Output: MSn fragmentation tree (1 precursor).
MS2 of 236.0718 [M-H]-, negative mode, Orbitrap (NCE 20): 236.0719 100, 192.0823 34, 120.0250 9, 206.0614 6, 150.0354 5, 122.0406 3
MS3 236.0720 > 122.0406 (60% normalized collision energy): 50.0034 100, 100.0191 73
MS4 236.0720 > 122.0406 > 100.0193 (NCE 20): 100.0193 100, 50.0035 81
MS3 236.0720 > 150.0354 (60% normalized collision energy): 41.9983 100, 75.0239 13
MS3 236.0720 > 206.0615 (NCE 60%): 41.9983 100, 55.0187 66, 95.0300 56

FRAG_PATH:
C12H11FNO3- -(C5H6O3)-> C7H5FN- -(FH3)-> C7H2N-
C12H11FNO3- -(CH2O)-> C11H9FNO2-
1. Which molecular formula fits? C12H12FNO3
2. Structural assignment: c1(F)ccccc1CN1CC(C(=O)O)CC1=O
